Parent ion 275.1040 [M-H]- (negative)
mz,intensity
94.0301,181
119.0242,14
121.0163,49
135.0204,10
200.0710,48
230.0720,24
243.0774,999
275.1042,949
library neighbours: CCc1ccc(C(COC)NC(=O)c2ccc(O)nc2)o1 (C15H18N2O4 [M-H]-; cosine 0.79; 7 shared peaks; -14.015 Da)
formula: C14H16N2O4
precursor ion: C14H15N2O4-
fragments: 243.0774 C13H11N2O3-; 200.0710 C12H10NO2-; 121.0163 C6H3NO2-; 94.0301 C5H4NO-
rdbe: 8
groups: amide, methoxy, pyridine, furan
smiles: COCC(NC(=O)c1ccc(O)nc1)c1ccc(C)o1
instrument: Bruker timsTOF Pro 2
collision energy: 20 eV
ccs: 175.2
